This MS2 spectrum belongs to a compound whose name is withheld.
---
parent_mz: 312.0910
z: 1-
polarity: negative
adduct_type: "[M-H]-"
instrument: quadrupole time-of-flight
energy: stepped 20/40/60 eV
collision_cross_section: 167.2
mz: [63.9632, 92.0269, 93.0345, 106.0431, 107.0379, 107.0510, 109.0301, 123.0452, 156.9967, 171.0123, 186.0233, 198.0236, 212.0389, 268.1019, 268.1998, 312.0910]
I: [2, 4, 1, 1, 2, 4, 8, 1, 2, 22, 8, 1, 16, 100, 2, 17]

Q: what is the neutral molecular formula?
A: C14H19NO5S
Q: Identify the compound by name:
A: 1-(3-methoxybenzenesulfonyl)-6-methylpiperidine-3-carboxylic acid
Q: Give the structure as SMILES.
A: C1(C(=O)O)CCC(C)N(S(=O)(=O)c2cccc(OC)c2)C1
